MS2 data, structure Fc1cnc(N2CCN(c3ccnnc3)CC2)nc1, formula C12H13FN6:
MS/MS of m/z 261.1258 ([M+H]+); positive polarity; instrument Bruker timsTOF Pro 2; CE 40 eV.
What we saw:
DOMINANT (> 30 %): 94.054 / 122.072 [C6H8N3+] / 166.079 [C8H9FN3+]
INTERMEDIATE (5–30 %): 81.045 [C4H5N2+] / 97.021 [C4H2FN2+] / 124.031 [C5H3FN3+] / 126.047 [C5H5FN3+] / 140.063 [C6H7FN3+] / 151.055 / 261.127 [C12H14FN6+]
MINOR (≤ 5 %): 78.035
